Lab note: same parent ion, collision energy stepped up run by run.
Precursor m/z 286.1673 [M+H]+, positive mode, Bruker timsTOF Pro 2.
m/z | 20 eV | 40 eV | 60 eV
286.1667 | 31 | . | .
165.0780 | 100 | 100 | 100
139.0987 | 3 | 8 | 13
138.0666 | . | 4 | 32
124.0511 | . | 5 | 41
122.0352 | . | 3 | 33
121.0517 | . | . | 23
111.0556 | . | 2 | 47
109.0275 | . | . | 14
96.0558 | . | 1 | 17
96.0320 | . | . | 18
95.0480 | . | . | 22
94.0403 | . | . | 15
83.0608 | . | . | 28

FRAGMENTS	165.0780 C7H9N4O+; 139.0987 C6H11N4+; 124.0511 C5H6N3O+; 122.0352 C5H4N3O+; 121.0517 C5H5N4+; 96.0558 C4H6N3+; 94.0403 C4H4N3+
FORMULA	C15H19N5O
SMILES	CC(NC(=O)Nc1cncnc1N(C)C)c1ccccc1
